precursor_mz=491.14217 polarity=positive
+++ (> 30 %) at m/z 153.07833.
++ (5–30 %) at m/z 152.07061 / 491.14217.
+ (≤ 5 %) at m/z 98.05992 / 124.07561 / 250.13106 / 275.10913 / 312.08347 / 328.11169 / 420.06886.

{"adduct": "[M+H]+", "neutral_mass": "490.1345", "formula": "C22H26N4O5S2", "fragments": "153.07833 C8H11NO2+, 152.07061 C8H10NO2+, 98.05992 C5H8NO+", "class": "Benzene and substituted derivatives / Sulfanilides", "groups": "amide, methoxy, aniline nitrogen, sulfonamide, benzene ring, pyrrolidine, thiazole", "smiles": "COc1ccc(NS(=O)(=O)c2cc(-c3nc(C)c(C(=O)N4CCCC4)s3)n(C)c2)c(OC)c1", "instrument": "Orbitrap ID-X", "collision_energy": "NCE 20%"}
